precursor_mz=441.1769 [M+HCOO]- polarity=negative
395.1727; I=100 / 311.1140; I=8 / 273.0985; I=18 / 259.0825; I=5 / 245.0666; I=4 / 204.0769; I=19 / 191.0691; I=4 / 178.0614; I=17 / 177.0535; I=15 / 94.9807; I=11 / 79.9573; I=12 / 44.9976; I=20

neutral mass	396.1798
formula	C21H24N4O4
groups	amide, benzene ring, pyrimidine
smiles	Cn1c(=O)c2cc(C(=O)NCc3ccccc3)n(CC3CCCO3)c2n(C)c1=O
instrument	Orbitrap ID-X, MSn scans merged into one pseudo-MS2
collision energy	stepped or merged NCE 15/20/40/60
